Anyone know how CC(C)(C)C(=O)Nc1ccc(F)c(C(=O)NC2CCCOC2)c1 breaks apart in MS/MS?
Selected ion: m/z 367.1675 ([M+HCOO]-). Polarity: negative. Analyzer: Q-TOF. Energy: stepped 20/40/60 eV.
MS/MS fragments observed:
    110.042  3%
    174.092  6%
    194.099  15%
    321.162  100%
